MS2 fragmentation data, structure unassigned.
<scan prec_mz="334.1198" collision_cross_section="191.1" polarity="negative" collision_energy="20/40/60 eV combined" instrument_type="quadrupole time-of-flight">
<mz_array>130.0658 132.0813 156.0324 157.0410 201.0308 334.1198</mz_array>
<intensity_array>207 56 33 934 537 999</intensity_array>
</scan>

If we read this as [M-H]-, the neutral should be 334.1198 + 1.0073 = 335.1271 Da.
61 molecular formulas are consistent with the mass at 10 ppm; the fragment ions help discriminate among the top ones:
C19H17N3O3 +0.3 ppm, 100%
C12H17N9OS -1.8 ppm, 100%
C14H18ClN7O +2.8 ppm, 100%
C16H18FN3O4 -3.2 ppm, 100%
C13H18N7O2P +3.3 ppm, 100%
Fragment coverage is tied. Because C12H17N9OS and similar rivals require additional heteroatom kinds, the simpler C19H17N3O3 is chosen (+0.3 ppm; RDBE 13).
Given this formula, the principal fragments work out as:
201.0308 C10H5N2O3-, loss of C9H11N
157.0410 C9H5N2O-, loss of C10H11NO2
156.0324 C9H4N2O-, loss of C10H12NO2
132.0813 C9H10N-, loss of C10H6N2O3
130.0658 C9H8N-, loss of C10H8N2O3
Product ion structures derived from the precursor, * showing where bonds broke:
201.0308 *C(=O)Cn1c(=O)[nH]c2ccccc2c1=O
132.0813 *N1CCc2c(C)cccc21
130.0658 *N1CCc2c(C)cccc21
Formula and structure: C19H17N3O3; Cc1cccc2c1CCN2C(=O)Cn1c(=O)[nH]c2ccccc2c1=O
